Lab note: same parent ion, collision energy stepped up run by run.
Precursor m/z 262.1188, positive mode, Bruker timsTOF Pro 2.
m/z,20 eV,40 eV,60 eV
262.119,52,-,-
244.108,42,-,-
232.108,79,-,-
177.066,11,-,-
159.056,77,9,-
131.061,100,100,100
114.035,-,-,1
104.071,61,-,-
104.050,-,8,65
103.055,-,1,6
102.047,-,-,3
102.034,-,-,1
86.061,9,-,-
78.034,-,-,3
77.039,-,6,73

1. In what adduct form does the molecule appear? [M+H]+
2. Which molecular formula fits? C13H15N3O3
3. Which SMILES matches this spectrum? O=C(Cc1n[nH]c2ccccc12)NCC1COCO1
